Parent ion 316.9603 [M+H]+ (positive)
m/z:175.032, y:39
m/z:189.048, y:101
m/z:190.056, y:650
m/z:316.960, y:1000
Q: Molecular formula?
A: C10H9IN2S
Q: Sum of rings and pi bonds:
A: 7
Q: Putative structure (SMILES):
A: Cc1sc(C)c(-c2ccncn2)c1I
Q: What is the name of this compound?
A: 4-(4-iodo-2,5-dimethyl-3-thienyl)pyrimidine
Q: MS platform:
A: Orbitrap ID-X
Q: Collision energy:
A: 20% (normalized)
